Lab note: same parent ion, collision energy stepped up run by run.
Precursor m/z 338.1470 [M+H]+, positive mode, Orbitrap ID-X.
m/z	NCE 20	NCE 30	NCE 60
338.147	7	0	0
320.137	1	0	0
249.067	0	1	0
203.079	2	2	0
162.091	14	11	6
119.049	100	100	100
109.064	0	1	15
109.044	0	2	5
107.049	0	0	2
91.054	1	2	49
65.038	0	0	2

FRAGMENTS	162.091 C10H12NO+; 119.049 C8H7O+; 91.054 C7H7+
FORMULA	C17H18F3N3O
SMILES	Cc1ccccc1C(=O)NCCn1nc(C(F)(F)F)cc1C1CC1
